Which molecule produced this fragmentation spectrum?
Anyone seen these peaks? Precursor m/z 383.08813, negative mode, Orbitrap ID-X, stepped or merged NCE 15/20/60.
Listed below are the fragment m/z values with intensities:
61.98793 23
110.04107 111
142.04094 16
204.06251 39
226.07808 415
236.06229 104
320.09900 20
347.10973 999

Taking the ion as [M+Cl]-, the neutral mass is 383.08813 - 34.9694 = 348.1187 Da.
Only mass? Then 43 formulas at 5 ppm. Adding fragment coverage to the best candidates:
C20H14F2N4 +0.2 ppm, 99%
C10H12F4N10 +1.4 ppm, 99%
C14H21F5O2S +1.4 ppm, 99%
C12H18F2N6O2S +2.1 ppm, 98%
C12H26FO6PS +4.5 ppm, 98%
Coverage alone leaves C20H14F2N4 and C10H12F4N10 tied. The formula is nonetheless C20H14F2N4 (+0.2 ppm, RDBE 15).
Fragments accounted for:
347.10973 C20H13F2N4-, loss of hydrogen chloride (ClH)
236.06229 C14H7FN3-, loss of C6H7ClFN
110.04107 C6H5FN-, loss of C14H9ClFN3
Output: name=N2,N3-bis(4-fluorophenyl)quinoxaline-2,3-diamine; formula=C20H14F2N4; smiles=Fc1ccc(Nc2nc3ccccc3nc2Nc2ccc(F)cc2)cc1
